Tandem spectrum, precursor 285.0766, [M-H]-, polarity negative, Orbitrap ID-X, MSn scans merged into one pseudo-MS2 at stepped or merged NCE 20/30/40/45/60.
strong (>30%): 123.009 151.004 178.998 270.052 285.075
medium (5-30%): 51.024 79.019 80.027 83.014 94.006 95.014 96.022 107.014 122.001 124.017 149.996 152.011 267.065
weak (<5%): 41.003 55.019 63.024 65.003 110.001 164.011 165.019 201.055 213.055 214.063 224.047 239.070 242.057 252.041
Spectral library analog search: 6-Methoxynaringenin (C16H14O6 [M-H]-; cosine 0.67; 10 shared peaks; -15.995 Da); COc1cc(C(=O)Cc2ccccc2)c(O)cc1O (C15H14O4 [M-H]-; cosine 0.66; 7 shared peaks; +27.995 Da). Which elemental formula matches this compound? C16H14O5. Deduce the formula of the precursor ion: C16H13O5-. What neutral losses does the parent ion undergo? CH3 (a methyl radical) to 270.052. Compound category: Phenylpropanoids and polyketides > Flavonoids > O-methylated flavonoids. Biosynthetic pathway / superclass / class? Shikimates and Phenylpropanoids / Flavonoids / Dihydroflavonols. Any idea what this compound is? 7-Hydroxy-6-methoxydihydroflavonol. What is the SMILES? COc1cc2c(cc1O)OC(c1ccccc1)C(O)C2=O. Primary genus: Propolis.
